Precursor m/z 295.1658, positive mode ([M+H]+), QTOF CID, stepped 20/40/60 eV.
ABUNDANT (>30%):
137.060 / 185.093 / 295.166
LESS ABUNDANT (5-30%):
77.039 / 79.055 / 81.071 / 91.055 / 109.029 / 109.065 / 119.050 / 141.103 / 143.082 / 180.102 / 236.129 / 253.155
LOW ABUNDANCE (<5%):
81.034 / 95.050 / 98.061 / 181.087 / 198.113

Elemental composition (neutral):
C15H22N2O4
SMILES:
CC(=O)NCC1CN(C(=O)c2occc2C(C)C)CCO1
